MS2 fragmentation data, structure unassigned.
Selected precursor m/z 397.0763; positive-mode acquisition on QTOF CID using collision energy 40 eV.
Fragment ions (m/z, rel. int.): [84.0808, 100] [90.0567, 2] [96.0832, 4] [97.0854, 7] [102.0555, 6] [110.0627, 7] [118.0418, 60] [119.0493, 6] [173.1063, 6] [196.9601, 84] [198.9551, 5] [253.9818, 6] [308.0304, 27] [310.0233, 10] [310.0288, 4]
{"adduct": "[M+H]+", "formula": "C17H21BrN2O4", "groups": "carboxylic acid, amide, tertiary amine, benzene ring, piperidine, aryl bromide", "smiles": "N(C)(CC(=O)O)C1CCN(C(=O)C2COc3ccc(Br)cc32)CC1"}
